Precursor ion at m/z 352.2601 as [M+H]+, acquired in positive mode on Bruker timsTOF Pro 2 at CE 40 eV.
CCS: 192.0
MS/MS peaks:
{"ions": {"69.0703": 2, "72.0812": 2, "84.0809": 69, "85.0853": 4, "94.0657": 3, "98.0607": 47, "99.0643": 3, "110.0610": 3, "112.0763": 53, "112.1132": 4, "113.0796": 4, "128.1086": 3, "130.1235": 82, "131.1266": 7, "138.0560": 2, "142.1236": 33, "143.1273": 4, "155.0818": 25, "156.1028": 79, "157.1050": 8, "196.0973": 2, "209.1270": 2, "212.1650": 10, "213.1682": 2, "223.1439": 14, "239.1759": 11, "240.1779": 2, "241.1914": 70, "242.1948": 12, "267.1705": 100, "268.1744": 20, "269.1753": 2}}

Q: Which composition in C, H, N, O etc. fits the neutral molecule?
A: C19H33N3O3
Q: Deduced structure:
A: CC1COC(C)(C)CN1C(=O)C1CCCN(C(=O)NC2CCCC2)C1
